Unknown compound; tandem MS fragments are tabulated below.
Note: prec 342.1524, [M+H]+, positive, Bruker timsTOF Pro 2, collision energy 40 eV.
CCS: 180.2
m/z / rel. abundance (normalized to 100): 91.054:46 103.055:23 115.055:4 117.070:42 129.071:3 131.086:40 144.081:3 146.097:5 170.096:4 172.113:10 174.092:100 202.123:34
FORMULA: C20H23NO2S
SMILES: C1CC(C(=O)NCCS(=O)Cc2ccccc2)(c2ccccc2)C1
